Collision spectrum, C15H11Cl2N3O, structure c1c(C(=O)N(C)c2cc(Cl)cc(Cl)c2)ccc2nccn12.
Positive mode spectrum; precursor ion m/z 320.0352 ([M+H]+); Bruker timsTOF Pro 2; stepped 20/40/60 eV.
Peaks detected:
78.034 ... 2%
92.037 ... 3%
117.045 ... 32% [C7H5N2+]
118.053 ... 59% [C7H6N2+]
144.056 ... 3% [C8H6N3+]
147.056 ... 7% [C8H7N2O+]
320.036 ... 100% [C15H12Cl2N3O+]
